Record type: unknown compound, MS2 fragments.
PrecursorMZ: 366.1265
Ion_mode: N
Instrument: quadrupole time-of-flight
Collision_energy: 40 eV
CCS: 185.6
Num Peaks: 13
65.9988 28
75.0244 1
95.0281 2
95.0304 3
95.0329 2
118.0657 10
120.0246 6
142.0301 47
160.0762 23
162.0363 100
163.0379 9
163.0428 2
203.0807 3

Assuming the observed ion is [M-H]-, M is 366.1265 + 1.0073 = 367.1338 Da.
Elemental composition C20H18FN3O3 (+1.5 ppm, RDBE 13), picked from 91 formulas within 10 ppm.
Annotated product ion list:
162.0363 C9H5FNO-, loss of C11H12N2O2
160.0762 C10H10NO-, loss of C10H7FN2O2
142.0301 C9H4NO-, loss of C11H13FN2O2
118.0657 C8H8N-, loss of C12H9FN2O3
95.0304 C6H4F-, loss of C14H13N3O3
65.9988 C3NO-, loss of C17H17FN2O2
Substructure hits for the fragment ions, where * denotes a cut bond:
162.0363 *c1cc(-c2ccccc2F)on1
160.0762 *C(C)c1cccc(NC(C)=O)c1
142.0301 *c1cc(-c2ccccc2*)on1
95.0304 *c1ccccc1F
ID: CC(=O)Nc1cccc(C(C)NC(=O)c2cc(-c3ccccc3F)on2)c1  FORMULA: C20H18FN3O3
